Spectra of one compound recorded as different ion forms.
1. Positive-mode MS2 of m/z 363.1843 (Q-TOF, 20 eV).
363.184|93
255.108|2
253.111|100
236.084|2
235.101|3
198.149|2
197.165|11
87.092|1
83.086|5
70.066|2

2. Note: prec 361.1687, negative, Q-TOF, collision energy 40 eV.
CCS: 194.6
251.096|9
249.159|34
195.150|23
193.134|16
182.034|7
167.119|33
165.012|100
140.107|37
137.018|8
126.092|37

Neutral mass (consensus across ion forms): 362.1770 from 363.1843 as [M+H]+; 362.1760 from 361.1687 as [M-H]-
1. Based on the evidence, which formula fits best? C20H27ClN2O2
2. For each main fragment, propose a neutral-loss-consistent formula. from the [M-H]- precursor, 249.159 C14H21N2O2-; 167.119 C9H15N2O-; 165.012 C9H6ClO-; 140.107 C8H14NO-; 126.092 C7H12NO-
3. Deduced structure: O=C(CCc1ccccc1Cl)NC1CCN(C(=O)C2CCCCC2)C1
